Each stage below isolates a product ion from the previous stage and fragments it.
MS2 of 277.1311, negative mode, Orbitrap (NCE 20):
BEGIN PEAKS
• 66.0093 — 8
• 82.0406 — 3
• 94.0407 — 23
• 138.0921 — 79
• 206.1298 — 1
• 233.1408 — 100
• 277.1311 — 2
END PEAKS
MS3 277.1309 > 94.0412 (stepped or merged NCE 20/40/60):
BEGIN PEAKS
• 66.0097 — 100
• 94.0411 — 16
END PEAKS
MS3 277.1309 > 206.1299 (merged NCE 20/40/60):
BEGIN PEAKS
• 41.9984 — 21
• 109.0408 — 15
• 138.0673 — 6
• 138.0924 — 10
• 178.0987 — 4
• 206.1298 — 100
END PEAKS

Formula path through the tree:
C13H17N4O3- -(C9H13NO3)-> C4H4N3-
adduct	[M-H]-
formula	C13H18N4O3
smiles	Cn1ncc(CNC(=O)C2(C(=O)O)CC3(CCC3)C2)n1
